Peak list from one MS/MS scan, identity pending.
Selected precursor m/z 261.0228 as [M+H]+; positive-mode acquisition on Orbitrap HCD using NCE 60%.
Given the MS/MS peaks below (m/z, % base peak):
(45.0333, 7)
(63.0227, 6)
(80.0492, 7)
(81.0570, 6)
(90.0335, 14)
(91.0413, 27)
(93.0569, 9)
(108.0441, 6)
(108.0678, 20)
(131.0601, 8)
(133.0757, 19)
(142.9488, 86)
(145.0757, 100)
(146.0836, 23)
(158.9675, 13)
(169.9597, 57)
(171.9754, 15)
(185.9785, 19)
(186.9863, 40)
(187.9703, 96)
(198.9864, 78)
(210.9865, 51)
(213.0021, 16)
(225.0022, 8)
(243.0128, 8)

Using [M+H]+, the arithmetic 261.0228 - 1.0073 gives 260.0155 Da for M.
Allowing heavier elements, C9H13BrN2O2 fits at -2.0 ppm (RDBE 4).
Interpreting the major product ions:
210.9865 C8H8BrN2+, loss of CH6O2
198.9864 C7H8BrN2+, loss of C2H6O2
186.9863 C6H8BrN2+, loss of C3H6O2
169.9597 C6H5BrN+, loss of C3H9NO2
146.0836 C9H10N2+, loss of BrH4O2
145.0757 C9H9N2+, loss of BrH5O2
91.0413 C6H5N+, loss of C3H9BrNO2
The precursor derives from 2-[(5-bromo-6-methylpyridin-2-yl)amino]propane-1,3-diol (C9H13BrN2O2), SMILES Cc1nc(NC(CO)CO)ccc1Br.
